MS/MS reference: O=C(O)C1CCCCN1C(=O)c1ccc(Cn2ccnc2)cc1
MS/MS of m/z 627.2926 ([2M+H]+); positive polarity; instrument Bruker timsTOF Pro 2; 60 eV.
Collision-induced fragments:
(246.113,100) (202.122,26) (185.072,14) (218.118,13) (128.073,10)[C6H10NO2+] (173.122,6)[C12H15N+] (84.080,4) (91.052,4)
(172.115,4)[C12H14N+] (173.119,3) (174.126,3)
CCS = 241.3
